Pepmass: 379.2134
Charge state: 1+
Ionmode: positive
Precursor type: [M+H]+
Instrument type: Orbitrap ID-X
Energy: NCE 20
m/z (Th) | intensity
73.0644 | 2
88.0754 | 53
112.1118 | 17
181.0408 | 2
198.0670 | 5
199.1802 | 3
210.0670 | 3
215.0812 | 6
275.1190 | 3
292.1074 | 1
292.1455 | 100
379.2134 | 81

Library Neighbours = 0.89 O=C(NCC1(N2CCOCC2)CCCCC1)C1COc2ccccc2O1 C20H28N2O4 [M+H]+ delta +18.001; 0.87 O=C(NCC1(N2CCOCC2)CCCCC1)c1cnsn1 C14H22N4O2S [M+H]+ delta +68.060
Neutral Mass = 378.2067
Formula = C19H27FN4O3
Fragments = 292.1455 C15H19FN3O2+, 210.0670 C9H9FN3O2+, 199.1802 C11H23N2O+, 198.0670 C8H9FN3O2+, 112.1118 C7H14N+, 88.0754 C4H10NO+
Smiles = NC(=O)c1ccc(F)c(NC(=O)NCC2(N3CCOCC3)CCCCC2)c1
